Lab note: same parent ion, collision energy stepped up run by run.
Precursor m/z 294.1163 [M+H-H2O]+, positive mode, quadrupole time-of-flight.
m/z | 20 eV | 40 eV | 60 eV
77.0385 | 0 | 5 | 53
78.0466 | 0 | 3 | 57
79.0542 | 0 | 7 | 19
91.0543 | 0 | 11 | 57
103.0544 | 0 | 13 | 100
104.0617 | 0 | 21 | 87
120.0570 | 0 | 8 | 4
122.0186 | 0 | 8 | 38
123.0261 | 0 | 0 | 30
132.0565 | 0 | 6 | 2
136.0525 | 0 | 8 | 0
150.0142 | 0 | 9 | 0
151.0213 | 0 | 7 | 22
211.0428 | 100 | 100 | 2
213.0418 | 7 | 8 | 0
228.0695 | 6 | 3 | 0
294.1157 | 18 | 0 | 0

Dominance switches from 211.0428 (C10H11O3S+) to 103.0544 (C8H7+) across the collision energy range.
- Peak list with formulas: 211.0428 C10H11O3S+; 151.0213 C8H7OS+; 123.0261 C7H7S+; 122.0186 C7H6S+; 104.0617 C8H8+; 103.0544 C8H7+; 91.0543 C7H7+; 77.0385 C6H5+
- Candidate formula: C15H21NO4S
- Canonical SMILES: CCc1ccc(C(=O)NC2CC(C)(O)C2)cc1S(C)(=O)=O
